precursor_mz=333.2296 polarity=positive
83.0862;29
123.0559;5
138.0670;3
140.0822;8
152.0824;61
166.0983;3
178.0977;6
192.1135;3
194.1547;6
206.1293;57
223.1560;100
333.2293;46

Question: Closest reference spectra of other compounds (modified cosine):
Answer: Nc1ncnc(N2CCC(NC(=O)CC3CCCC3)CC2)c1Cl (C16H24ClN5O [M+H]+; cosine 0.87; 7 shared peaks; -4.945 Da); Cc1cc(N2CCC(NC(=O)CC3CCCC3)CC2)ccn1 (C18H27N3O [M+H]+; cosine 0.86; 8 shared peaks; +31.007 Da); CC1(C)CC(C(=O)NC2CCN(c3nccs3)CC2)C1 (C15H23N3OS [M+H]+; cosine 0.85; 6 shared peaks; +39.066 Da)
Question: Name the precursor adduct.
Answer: [M+H]+
Question: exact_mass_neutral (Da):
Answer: 332.2212
Question: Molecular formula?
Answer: C18H28N4O2
Question: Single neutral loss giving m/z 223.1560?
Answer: C7H10O
Question: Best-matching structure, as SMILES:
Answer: C1CCCC(C(=O)NC2CCN(c3cc(C)nc(OC)n3)CC2)C1
Question: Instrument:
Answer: Bruker timsTOF Pro 2
Question: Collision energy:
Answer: 40 eV
Question: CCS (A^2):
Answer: 190.3
